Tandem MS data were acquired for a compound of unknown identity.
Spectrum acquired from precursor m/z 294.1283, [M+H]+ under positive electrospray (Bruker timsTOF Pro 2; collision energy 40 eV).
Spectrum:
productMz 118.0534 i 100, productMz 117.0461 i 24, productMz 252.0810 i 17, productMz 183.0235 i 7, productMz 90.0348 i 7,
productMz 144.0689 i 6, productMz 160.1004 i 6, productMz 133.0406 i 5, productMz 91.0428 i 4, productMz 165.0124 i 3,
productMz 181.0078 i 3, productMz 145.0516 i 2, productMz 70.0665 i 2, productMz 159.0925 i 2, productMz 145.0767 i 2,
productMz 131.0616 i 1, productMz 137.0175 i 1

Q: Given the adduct [M+H]+, what is the neutral mass? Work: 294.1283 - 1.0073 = 293.1210 Da.
Accurate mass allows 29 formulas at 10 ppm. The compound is C14H19N3O2S (+4.2 ppm, 7 rings plus double bonds).
Assigned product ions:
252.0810 C11H14N3O2S+, loss of propene (C3H6)
183.0235 C7H7N2O2S+, loss of C7H13N
144.0689 C9H8N2+, loss of C5H12NO2S
118.0534 C7H6N2+, loss of C7H14NO2S
117.0461 C7H5N2+, loss of C7H15NO2S
Confirmed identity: N-(1-methylcyclopropyl)-1-(propan-2-yl)-1H-indazole-5-sulfonamide, C14H19N3O2S, CC(C)n1ncc2cc(S(=O)(=O)NC3(C)CC3)ccc21
